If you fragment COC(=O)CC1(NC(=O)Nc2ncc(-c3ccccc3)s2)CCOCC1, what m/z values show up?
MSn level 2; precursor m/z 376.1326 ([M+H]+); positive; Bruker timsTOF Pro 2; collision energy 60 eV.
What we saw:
(79.054; 120) (91.054; 814) (135.027; 999) (150.038; 250) (177.049; 973) (203.028; 485)
